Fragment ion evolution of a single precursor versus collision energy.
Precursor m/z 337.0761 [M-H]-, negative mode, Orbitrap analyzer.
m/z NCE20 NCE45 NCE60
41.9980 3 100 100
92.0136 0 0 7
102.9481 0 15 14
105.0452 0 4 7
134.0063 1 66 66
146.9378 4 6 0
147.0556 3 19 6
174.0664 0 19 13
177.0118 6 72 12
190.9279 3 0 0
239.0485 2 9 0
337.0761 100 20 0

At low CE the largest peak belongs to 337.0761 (C17H13N4O2S-); by high CE, 41.9980 (CNO-) is largest.
formula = C17H14N4O2S
smiles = Cn1nccc1-c1ccc(CNC(=O)c2ccc3ncsc3c2)o1
